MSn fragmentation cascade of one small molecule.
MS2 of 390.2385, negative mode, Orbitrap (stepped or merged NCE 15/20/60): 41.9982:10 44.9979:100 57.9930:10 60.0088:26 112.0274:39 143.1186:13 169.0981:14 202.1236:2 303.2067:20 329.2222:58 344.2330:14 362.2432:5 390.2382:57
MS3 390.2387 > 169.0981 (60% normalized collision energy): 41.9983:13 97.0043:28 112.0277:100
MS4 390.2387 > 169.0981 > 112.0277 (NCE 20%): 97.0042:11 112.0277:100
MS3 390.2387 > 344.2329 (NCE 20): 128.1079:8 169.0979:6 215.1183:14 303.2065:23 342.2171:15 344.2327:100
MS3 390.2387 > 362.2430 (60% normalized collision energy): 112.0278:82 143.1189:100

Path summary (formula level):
C21H32N3O4- -(C13H19NO2)-> C8H13N2O2- -(C4H9)-> C4H4N2O2-
C21H32N3O4- -(CH2O2)-> C20H30N3O2-
C21H32N3O4- -(CO)-> C20H32N3O3-
Anyone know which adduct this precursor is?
[M-H]-
Proposed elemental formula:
C21H33N3O4
Chemical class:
Peptidomimetics / Hybrid peptides
In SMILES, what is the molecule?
CNC(=O)C(NC(=O)C(CCCc1ccccc1)C(C)N(O)C=O)C(C)(C)C
